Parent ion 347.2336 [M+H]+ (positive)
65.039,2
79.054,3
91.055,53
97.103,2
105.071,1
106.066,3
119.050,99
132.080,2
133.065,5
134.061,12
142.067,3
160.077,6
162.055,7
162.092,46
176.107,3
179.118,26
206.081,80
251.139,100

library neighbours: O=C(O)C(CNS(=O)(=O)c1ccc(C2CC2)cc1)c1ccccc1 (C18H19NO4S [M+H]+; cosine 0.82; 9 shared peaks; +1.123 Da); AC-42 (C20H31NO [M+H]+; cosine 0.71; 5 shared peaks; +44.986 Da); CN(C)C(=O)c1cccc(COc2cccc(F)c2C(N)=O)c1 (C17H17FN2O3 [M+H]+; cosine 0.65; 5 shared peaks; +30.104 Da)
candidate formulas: C20H30N2O3 (+2.0 ppm), C18H32F2N2S (+2.6 ppm), C20H30F4 (-5.9 ppm); 20 CHNOPSFCl formulas within 10 ppm
formula: C20H30N2O3
rdbe: 7
smiles: CC(OC1CCCCCC1)C(=O)NCc1cccc(C(=O)N(C)C)c1
instrument: Bruker timsTOF Pro 2
collision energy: stepped 20/40/60 eV
ccs: 206.3
